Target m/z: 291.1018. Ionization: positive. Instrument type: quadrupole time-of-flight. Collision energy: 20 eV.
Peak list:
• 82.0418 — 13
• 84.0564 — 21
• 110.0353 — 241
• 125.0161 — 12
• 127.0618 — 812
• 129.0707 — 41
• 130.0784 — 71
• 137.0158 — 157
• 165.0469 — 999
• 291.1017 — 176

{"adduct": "[M+H]+", "neutral_mass": "290.0934", "formula": "C14H15ClN4O", "precursor_ion": "C14H16ClN4O+", "fragments": "165.0469 C10H10Cl+; 127.0618 C4H7N4O+; 110.0353 C4H4N3O+", "smiles": "O=C(Nc1cn[nH]c1)NC1(c2ccc(Cl)cc2)CCC1"}
